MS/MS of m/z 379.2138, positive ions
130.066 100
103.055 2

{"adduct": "[M+H]+", "neutral_mass": "378.2056", "formula": "C22H26N4O2", "groups": "amide; tertiary amine; benzene ring; indole", "name": "3-(2-{ethyl[(1H-indol-5-yl)methyl]amino}acetamido)-N,N-dimethylbenzamide", "smiles": "CCN(CC(=O)Nc1cccc(C(=O)N(C)C)c1)Cc1ccc2[nH]ccc2c1", "instrument": "Bruker timsTOF Pro 2", "collision_energy": "40 eV", "ccs": "188.7"}
